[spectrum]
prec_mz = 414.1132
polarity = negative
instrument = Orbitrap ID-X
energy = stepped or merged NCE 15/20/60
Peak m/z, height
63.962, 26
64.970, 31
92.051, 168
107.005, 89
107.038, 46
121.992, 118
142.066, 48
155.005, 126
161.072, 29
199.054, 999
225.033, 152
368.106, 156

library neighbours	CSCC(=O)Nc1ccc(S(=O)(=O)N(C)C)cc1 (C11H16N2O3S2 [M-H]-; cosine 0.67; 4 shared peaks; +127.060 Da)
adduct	[M+HCOO]-
candidate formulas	C19H19N3O3S (+0.8 ppm), C16H17F6NO2 (-3.7 ppm), C24H16FNO2 (-4.1 ppm), C14H19F4N3O2S (+4.3 ppm), C12H16FN9O2S (+5.0 ppm); 55 CHNOPSFCl formulas within 5 ppm
formula	C19H19N3O3S
fragments	368.106 C19H18N3O3S-; 225.033 C9H9N2O3S-; 92.051 C6H6N-
rdbe	12
smiles	c1cccc2cccc(NC(=O)Nc3ccc(S(=O)(=O)NCC)cc3)c12
